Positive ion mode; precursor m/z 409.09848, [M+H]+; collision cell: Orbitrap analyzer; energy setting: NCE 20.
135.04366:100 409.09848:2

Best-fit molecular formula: C19H21ClN2O4S
Structure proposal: C1CN(Cc2ccc3c(c2)OCO3)CCN1S(=O)(=O)Cc1ccccc1Cl
